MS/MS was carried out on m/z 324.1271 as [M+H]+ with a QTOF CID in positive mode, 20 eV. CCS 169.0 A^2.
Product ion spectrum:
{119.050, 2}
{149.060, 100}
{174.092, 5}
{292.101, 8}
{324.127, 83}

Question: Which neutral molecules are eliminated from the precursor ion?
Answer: CH4O (methanol) to 292.101
Question: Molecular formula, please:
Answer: C16H21NO4S
Question: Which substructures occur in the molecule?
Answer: ester; methoxy; tertiary amine; benzene ring
Question: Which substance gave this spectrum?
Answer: methyl 2-{[cyclopropyl(1,1-dioxo-1lambda6-thiolan-3-yl)amino]methyl}benzoate
Question: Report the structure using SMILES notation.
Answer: C(c1ccccc1C(=O)OC)N(C1CC1)C1CCS(=O)(=O)C1
